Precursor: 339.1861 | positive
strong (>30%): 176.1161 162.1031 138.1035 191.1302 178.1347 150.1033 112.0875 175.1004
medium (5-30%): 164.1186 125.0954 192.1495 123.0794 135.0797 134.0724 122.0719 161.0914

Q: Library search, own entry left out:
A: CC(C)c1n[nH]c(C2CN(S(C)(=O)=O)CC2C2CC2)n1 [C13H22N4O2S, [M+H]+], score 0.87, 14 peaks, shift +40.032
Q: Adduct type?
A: [M+H]+
Q: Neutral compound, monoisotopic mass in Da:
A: 338.1776
Q: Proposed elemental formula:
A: C16H26N4O2S
Q: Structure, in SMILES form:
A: C=CCCS(=O)(=O)N1CC(c2nc(C(C)C)n[nH]2)C(C2CC2)C1
Q: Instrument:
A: Bruker timsTOF Pro 2
Q: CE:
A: 60 eV
Q: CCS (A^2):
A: 181.0
